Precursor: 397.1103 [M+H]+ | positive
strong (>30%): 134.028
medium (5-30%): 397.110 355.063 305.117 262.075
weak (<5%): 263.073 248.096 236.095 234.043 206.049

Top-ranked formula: C17H21ClN4O3S. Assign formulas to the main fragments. 355.063 C14H16ClN4O3S+, 305.117 C15H18ClN4O+, 262.075 C13H13ClN3O+, 248.096 C13H15ClN3+, 234.043 C11H9ClN3O+, 206.049 C10H9ClN3+, 134.028 C4H8NO2S+. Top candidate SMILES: CC(C)c1c(NC(=O)CN2CCCS2(=O)=O)cnn1-c1ccc(Cl)cc1. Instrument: Bruker timsTOF Pro 2. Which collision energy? 40 eV. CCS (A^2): 194.2.
